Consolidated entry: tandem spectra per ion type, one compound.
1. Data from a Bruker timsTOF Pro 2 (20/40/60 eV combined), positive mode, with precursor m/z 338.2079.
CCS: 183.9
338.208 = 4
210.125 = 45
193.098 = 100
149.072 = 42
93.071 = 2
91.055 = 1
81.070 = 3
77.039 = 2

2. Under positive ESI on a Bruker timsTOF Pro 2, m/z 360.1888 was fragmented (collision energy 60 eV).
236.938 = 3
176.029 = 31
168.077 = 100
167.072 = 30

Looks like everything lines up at 337.2006 from 338.2079 as [M+H]+, 337.1996 from 360.1888 as [M+Na]+ neutral.
Question: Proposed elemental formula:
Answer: C17H27N3O4
Question: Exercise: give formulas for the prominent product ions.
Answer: from the [M+Na]+ precursor, 168.077 C7H10N3O2+
Question: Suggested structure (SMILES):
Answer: CC1Cc2c(C(=O)NC3(CCO)CCOCC3)nn(C)c2C(C)O1
